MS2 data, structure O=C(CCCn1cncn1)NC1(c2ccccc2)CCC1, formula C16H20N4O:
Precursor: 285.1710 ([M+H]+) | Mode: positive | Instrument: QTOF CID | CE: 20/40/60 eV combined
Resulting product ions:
86.061 (100), 91.055 (24), 103.055 (21), 116.063 (4), 129.071 (3), 131.087 (44), 155.094 (7), 216.139 (6)
